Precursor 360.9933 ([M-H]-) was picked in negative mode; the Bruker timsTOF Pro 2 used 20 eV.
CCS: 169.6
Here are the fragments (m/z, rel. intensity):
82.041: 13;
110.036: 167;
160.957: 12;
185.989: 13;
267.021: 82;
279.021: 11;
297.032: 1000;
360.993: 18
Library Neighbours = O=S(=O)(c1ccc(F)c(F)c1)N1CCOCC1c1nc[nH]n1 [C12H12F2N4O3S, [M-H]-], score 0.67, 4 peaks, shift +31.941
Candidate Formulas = C12H12Cl2N4O3S (-0.4 ppm), C9H15ClN2O7S2 (-1.0 ppm), C9H13F2N2O5PS2 (+9.4 ppm); 166 CHNOPSFCl formulas within 10 ppm
Formula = C12H12Cl2N4O3S
Precursor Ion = C12H11Cl2N4O3S-
Smiles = O=S(=O)(c1cc(Cl)cc(Cl)c1)N1CCOCC1c1nc[nH]n1
